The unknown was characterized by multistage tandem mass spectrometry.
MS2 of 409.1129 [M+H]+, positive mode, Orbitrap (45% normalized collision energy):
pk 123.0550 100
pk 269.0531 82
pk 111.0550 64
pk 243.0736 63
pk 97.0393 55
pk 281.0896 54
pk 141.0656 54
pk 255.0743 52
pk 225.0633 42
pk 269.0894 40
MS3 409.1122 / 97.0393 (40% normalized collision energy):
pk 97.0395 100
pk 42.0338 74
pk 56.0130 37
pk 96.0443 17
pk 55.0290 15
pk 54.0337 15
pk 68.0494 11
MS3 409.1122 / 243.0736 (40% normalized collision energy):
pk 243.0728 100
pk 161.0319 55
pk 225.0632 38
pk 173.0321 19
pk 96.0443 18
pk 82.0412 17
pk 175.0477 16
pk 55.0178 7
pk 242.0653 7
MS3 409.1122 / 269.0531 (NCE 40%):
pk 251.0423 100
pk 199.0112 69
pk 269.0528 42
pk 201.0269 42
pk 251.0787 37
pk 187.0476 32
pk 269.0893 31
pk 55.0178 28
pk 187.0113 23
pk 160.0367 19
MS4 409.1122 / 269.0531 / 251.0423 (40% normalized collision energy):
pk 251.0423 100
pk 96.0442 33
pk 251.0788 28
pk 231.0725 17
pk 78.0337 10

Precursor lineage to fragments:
C18H16F3N4O4+, minus C14H11F3N2O3 gives C4H5N2O+
C18H16F3N4O4+, minus C7H6N2O3 gives C11H10F3N2O+
C18H16F3N4O4+, minus C6H8N2O2 gives C12H8F3N2O2+, minus H2O gives C12H6F3N2O+
- Give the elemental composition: C18H15F3N4O4
- In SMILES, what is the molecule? O=C1C=CN(c2c(F)cc(N3CC(CNc4ccon4)OC3=O)c(F)c2F)CC1
- What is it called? Contezolid
